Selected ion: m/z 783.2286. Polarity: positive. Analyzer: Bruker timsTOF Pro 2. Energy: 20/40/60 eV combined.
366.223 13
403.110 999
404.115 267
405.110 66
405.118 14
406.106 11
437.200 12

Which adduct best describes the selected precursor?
[2M+Na]+
From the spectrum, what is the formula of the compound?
C18H21FN2O4S
